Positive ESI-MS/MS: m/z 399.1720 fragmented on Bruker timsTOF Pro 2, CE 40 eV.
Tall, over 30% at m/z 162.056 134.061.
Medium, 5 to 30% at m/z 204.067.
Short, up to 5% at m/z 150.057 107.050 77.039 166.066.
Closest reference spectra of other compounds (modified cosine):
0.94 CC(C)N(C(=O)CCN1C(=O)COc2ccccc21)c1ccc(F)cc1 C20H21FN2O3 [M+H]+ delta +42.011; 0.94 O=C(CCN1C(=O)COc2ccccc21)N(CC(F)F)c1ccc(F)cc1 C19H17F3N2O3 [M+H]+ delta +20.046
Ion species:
[M+H]+
Possible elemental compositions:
C14H25ClF2N6O3 (+0.6 ppm), C22H23FN2O4 (+1.4 ppm), C18H22N8OS (+2.5 ppm), C14H30N4O5S2 (-2.6 ppm), C9H23ClF4N10O (-8.5 ppm); 118 CHNOPSFCl formulas within 10 ppm
Determine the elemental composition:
C22H23FN2O4
double_bond_equivalents:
12
Which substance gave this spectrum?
N-(3-fluorophenyl)-N-(oxan-4-yl)-3-(3-oxo-3,4-dihydro-2H-1,4-benzoxazin-4-yl)propanamide
Suggested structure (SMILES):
O=C1COc2ccccc2N1CCC(=O)N(c1cccc(F)c1)C1CCOCC1
